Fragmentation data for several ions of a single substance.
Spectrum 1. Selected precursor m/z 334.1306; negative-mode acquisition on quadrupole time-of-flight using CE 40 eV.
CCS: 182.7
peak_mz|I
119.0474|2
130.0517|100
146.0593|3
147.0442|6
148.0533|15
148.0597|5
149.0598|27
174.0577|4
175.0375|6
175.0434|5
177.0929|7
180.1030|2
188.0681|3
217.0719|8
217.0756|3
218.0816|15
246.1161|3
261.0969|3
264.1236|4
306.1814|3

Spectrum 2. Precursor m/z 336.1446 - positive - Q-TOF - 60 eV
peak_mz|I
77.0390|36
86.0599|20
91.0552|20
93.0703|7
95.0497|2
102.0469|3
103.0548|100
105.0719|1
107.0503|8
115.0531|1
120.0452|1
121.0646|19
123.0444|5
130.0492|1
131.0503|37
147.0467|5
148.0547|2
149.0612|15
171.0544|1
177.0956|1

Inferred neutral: 335.1379 from 334.1306 as [M-H]-, 335.1373 from 336.1446 as [M+H]+
FORMULA: C17H21NO6
FRAGMENTS: from the [M+H]+ precursor, 131.0503 C9H7O+, 103.0548 C8H7+, 91.0552 C7H7+, 86.0599 C4H8NO+, 77.0390 C6H5+
SMILES: CCOc1cccc2c1OCC(C(=O)N1CCOC(C(=O)O)C1)C2
